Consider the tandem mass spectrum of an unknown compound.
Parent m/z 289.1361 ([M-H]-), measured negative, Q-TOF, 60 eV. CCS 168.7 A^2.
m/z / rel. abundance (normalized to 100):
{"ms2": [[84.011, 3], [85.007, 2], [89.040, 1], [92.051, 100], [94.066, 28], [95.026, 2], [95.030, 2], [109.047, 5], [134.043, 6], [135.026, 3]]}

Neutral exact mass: 290.1431. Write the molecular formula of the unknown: C16H19FN2O2. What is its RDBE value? 8. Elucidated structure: N#CC1(C(=O)NC(CO)Cc2ccc(F)cc2)CCCC1.
